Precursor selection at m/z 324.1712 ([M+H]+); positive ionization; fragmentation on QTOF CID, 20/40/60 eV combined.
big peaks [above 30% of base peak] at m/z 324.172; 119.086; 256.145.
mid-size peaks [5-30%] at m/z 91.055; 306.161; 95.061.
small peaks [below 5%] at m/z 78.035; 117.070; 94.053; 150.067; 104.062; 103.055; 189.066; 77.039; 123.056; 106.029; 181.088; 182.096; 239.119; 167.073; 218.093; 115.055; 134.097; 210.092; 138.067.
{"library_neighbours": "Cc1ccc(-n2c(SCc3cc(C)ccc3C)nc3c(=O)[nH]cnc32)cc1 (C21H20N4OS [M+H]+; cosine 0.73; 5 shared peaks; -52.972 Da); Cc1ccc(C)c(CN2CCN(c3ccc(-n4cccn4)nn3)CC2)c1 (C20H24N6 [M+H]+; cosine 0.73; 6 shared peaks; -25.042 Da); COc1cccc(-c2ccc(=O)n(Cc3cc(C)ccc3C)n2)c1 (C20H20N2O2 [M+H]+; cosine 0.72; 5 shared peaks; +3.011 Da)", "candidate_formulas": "C10H23FN7O2P (+1.3 ppm), C19H21N3O2 (+1.7 ppm), C14H27FNO4P (-7.0 ppm); 27 CHNOPSFCl formulas within 10 ppm", "formula": "C19H21N3O2", "precursor_ion": "C19H22N3O2+", "diagnostic_ions": "91.055 = benzyl/tropylium", "smiles": "Cc1cc(C)cc(CNC(=O)c2ccnc(NC(=O)C3CC3)c2)c1"}
